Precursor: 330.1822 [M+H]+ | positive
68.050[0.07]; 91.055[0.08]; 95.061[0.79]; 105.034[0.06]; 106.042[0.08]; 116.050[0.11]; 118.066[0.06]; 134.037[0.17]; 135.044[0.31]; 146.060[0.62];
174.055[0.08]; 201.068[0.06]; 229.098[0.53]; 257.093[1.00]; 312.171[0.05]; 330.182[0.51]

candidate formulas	C11H29ClN5O2P (+0.6 ppm), C18H23N3O3 (+3.0 ppm), C18H23F4N (-5.3 ppm), C12H24N7O2P (+6.1 ppm); 34 CHNOPSFCl formulas within 10 ppm
formula	C18H23N3O3
precursor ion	C18H24N3O3+
fragments	257.093 C14H13N2O3+; 229.098 C13H13N2O2+; 146.060 C9H8NO+; 135.044 C8H7O2+; 95.061 C5H7N2+
rdbe	9
smiles	c1c(C)ccc(OCc2nc(C3CC3)no2)c1C(=O)NCC(C)C
instrument	Bruker timsTOF Pro 2
collision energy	stepped 20/40/60 eV
ccs	181.6
